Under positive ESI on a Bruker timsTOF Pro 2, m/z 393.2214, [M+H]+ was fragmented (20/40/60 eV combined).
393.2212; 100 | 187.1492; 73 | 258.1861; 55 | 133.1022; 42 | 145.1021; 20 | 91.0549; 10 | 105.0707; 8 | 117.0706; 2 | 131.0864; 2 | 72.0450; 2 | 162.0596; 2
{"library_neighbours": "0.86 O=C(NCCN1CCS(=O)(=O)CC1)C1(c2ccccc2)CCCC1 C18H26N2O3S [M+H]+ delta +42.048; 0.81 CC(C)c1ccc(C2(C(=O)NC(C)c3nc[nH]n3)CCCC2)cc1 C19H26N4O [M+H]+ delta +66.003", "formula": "C21H32N2O3S", "smiles": "CC(C)c1ccc(C2(C(=O)NCCN3CCS(=O)(=O)CC3)CCCC2)cc1", "name": "N-[2-(1,1-dioxo-1lambda6-thiomorpholin-4-yl)ethyl]-1-[4-(propan-2-yl)phenyl]cyclopentane-1-carboxamide"}
